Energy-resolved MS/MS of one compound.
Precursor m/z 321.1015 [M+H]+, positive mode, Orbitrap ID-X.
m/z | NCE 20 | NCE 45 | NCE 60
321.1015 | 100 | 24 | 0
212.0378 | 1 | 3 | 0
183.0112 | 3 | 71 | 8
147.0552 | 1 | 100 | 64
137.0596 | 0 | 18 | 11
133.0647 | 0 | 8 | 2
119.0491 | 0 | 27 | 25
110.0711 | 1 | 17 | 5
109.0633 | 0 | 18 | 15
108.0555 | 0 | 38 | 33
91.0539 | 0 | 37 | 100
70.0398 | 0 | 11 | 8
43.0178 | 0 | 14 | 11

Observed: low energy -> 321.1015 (C14H17N4O3S+) base peak; high energy -> 91.0539 (C7H7+) base peak.
Peak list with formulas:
183.0112 C8H7O3S+, 119.0491 C8H7O+, 110.0711 C5H8N3+, 109.0633 C5H7N3+, 108.0555 C5H6N3+, 91.0539 C7H7+, 70.0398 C2H4N3+, 43.0178 C2H3O+
Empirical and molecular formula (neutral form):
C14H16N4O3S
Compound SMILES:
CC(=O)c1ccc(S(=O)(=O)N2CC(Cn3cncn3)C2)cc1
